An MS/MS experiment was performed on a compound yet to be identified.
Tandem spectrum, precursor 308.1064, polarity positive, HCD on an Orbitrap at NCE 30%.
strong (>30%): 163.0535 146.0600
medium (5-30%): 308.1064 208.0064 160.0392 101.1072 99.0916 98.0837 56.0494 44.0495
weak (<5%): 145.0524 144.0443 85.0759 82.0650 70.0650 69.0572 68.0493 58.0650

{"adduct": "[M+H]+", "neutral_mass": "307.0991", "precursor_ion": "C14H18N3O3S+", "formula": "C14H17N3O3S", "smiles": "O=c1[nH]ccc2c(S(=O)(=O)N3CCCNCC3)cccc12", "name": "Hydroxyfasudil"}
